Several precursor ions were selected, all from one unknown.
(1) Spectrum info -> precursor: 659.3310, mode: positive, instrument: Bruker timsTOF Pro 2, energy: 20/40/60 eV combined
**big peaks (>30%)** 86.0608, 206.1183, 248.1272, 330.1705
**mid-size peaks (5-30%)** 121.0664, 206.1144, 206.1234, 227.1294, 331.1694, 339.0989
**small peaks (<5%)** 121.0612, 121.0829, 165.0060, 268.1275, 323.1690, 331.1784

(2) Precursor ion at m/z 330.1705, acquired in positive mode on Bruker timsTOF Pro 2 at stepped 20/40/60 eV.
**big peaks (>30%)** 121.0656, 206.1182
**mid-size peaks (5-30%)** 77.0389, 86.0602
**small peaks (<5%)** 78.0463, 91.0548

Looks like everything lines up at 329.1619 from 659.3310 as [2M+H]+, 329.1632 from 330.1705 as [M+H]+ neutral.
formula	C19H23NO4
fragments	from the [M+H]+ precursor, 206.1182 C12H16NO2+, 121.0656 C8H9O+, 91.0548 C7H7+, 86.0602 C4H8NO+, 77.0389 C6H5+
smiles	C1COCC(c2ccc(C)o2)N1C(=O)CCc1ccc(OC)cc1
name	3-(4-methoxyphenyl)-1-[3-(5-methylfuran-2-yl)morpholin-4-yl]propan-1-one
